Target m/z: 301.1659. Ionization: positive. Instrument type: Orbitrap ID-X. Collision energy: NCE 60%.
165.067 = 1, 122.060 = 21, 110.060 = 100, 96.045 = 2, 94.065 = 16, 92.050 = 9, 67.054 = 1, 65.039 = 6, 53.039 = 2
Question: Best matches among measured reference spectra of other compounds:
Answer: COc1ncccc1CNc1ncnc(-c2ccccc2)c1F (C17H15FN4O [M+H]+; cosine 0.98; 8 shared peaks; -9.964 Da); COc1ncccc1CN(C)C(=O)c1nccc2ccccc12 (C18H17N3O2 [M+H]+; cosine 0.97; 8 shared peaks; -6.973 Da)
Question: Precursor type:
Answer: [M+H]+
Question: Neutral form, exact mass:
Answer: 300.1586
Question: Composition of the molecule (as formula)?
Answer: C16H20N4O2
Question: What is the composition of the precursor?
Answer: C16H21N4O2+
Question: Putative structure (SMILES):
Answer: COc1ncccc1CN(C)C(=O)c1n[nH]c2c1CCCC2
Question: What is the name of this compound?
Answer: N-[(2-METHOXYPYRIDIN-3-YL)METHYL]-N-METHYL-4,5,6,7-TETRAHYDRO-1H-INDAZOLE-3-CARBOXAMIDE
